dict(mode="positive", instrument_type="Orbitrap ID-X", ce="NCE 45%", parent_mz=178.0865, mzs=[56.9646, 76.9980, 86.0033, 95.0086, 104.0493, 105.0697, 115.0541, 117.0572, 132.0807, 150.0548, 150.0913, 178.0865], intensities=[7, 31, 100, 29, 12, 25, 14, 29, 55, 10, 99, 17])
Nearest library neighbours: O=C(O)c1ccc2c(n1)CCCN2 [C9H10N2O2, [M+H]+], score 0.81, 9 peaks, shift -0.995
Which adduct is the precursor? [M+H]+
What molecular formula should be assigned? C10H11NO2
Parent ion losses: CO (carbon monoxide) to 150.0913, CH2O2 (formic acid (or H2O + CO)) to 132.0807
Structure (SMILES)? O=C(O)c1ccc2c(n1)CCCC2
